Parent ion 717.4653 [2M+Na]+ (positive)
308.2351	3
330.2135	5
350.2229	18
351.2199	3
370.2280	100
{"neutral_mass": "347.2384", "formula": "C17H31F2N3O2", "precursor_ion": "C34H62F4N6NaO4+", "instrument": "Bruker timsTOF Pro 2", "collision_energy": "stepped 20/40/60 eV", "ccs": "279.5"}
